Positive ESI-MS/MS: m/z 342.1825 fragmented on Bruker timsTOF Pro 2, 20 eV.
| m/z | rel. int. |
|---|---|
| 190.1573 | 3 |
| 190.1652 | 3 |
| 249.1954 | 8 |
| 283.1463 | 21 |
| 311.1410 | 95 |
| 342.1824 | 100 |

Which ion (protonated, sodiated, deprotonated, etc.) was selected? [M+Na]+
Exact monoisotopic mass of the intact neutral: 319.1930
Possible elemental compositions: C14H29N3O3S (+1.0 ppm), C22H25NO (-1.0 ppm), C14H27ClFN5 (-2.0 ppm), C16H30ClNO3 (+5.8 ppm); 15 CHNOPSFCl formulas within 10 ppm
Formula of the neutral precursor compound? C14H29N3O3S
Which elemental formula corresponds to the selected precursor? C14H29N3NaO3S+
MS2 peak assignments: 311.1410 C13H24N2NaO3S+, 249.1954 C13H26N2NaO+
Deduced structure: CCC(C)(C)C1CCC(NC(=O)CNS(=O)(=O)NC)CC1
What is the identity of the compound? N-[4-(2-methylbutan-2-yl)cyclohexyl]-2-[(methylsulfamoyl)amino]acetamide
